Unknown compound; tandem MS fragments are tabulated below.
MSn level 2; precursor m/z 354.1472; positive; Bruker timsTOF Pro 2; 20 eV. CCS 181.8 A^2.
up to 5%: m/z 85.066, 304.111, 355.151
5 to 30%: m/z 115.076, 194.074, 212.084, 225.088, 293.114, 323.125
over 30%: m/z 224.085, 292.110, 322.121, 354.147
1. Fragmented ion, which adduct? [M+H]+
2. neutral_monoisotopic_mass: 353.1394
3. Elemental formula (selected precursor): C18H25ClNO4+
4. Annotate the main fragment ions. 322.121 C17H21ClNO3+; 292.110 C16H19ClNO2+; 224.085 C12H15ClNO+; 194.074 C11H13ClN+; 115.076 C6H11O2+
5. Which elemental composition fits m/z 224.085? C12H15ClNO+
6. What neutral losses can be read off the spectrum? CH4O (methanol) to 322.121
7. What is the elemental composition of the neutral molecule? C18H24ClNO4
8. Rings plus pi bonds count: 7
9. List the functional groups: amide, alcohol, methoxy, benzene ring, pyrrolidine, aryl chloride
10. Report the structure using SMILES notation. COC1(C(=O)N2CCC(O)(Cc3cccc(Cl)c3)C2)CCOCC1
